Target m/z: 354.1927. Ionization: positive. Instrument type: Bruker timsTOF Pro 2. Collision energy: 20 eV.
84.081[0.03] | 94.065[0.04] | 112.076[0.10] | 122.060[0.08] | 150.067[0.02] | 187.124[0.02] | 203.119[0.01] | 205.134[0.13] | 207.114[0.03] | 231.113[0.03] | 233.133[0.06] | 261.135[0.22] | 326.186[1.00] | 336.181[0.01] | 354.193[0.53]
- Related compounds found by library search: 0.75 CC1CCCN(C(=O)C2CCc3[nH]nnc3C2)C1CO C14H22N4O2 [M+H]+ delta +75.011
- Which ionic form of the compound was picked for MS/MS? [M+H]+
- Which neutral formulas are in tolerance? C19H23N5O2 (+0.7 ppm), C16H32FNO2S2 (-1.2 ppm), C16H29F2NO3S (+5.1 ppm), C13H25F2N5O4 (-5.8 ppm), C16H33ClNO3P (-9.2 ppm); 33 CHNOPSFCl formulas within 10 ppm
- Candidate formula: C19H23N5O2
- Product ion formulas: 261.135 C13H17N4O2+; 205.134 C12H17N2O+; 112.076 C6H10NO+
- Structurally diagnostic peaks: 84.081 = tetrahydropyridinium (piperidine type)
- Structure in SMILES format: O=C(Nc1ccccc1)C1CCCN(C(=O)C2CCc3[nH]nnc3C2)C1
